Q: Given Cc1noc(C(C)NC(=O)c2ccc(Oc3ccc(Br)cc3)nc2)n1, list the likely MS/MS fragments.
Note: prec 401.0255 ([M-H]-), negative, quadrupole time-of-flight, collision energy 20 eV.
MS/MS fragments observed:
m/z 78.918:27 111.022:41 247.972:41 289.979:30 290.979:233 292.982:42 316.993:414 318.998:48 360.000:1000 401.025:251
CCS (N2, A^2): 197.7
